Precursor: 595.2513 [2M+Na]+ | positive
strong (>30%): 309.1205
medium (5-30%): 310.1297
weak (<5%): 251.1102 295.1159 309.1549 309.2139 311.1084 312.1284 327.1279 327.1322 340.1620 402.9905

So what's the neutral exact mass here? 286.1317. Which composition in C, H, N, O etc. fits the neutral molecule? C16H18N2O3. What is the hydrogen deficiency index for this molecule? 9. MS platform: Bruker timsTOF Pro 2. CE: 40 eV. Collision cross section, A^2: 239.5.
